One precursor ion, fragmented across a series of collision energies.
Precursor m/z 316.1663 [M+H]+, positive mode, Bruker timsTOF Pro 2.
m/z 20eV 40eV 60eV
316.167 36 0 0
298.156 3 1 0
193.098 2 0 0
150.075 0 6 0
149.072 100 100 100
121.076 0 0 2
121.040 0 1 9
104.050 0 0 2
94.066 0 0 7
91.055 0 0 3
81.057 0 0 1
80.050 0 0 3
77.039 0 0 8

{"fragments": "149.072 C8H9N2O+", "formula": "C17H21N3O3", "smiles": "Cc1cc(NC(=O)c2[nH]nc3c2CCCC3)ccc1OCCO", "name": "N-[4-(2-hydroxyethoxy)-3-methylphenyl]-4,5,6,7-tetrahydro-2H-indazole-3-carboxamide"}
